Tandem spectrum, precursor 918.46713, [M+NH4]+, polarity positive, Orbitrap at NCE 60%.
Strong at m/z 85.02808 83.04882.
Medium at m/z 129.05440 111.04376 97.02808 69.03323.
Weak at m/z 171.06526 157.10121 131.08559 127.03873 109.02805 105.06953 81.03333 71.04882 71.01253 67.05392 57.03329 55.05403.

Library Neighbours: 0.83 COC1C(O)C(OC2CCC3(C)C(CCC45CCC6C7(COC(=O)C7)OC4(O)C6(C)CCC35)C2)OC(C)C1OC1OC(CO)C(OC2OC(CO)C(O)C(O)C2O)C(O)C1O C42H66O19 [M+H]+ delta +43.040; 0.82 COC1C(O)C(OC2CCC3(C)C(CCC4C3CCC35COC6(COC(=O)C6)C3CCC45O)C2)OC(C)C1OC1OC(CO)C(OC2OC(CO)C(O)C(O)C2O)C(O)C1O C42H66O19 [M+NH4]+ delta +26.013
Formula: C44H68O19
Fragments: 129.05440 C6H9O3+, 97.02808 C5H5O2+, 85.02808 C4H5O2+
Np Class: Terpenoids > Steroids
Smiles: COC1CC(OC2CCC3(C)C(CCC4C3CCC3(C)C(C5=CC(=O)OC5)C(OC(C)=O)CC43O)C2)OC(C)C1OC1OC(COC2OC(CO)C(O)C(O)C2O)C(O)C(O)C1O
Name: challenge-055
Reported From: Nerium oleander
